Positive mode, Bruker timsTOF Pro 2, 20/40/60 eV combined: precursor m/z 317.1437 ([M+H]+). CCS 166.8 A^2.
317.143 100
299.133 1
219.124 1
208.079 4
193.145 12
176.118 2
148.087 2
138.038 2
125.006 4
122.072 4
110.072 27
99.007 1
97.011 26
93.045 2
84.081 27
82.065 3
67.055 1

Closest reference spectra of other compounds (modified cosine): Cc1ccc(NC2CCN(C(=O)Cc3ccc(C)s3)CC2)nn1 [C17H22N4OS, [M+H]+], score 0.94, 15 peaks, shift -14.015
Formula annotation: C16H20N4OS
Informative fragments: 84.081 = tetrahydropyridinium (piperidine type)
Substructures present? amide; piperidine; thiophene
Proposed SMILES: Cc1ccc(NC2CCN(C(=O)Cc3cccs3)CC2)nn1
